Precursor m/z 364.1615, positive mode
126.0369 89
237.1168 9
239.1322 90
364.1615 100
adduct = [M+H]+
formula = C17H25N5S2
smiles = CSc1nc(C)c(C)c(N2CCN(Cc3sc(C)nc3C)CC2)n1
instrument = Orbitrap ID-X
collision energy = NCE 20
